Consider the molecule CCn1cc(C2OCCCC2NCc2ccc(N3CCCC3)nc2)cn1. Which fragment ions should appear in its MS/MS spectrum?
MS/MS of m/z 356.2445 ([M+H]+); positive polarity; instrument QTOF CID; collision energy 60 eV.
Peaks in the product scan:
over 30%: 68.050, 106.065, 107.061, 133.076, 147.093, 149.109, 161.108, 163.124
5 to 30%: 109.077, 110.061, 118.066, 119.060, 121.077, 134.098
Collision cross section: 186.7
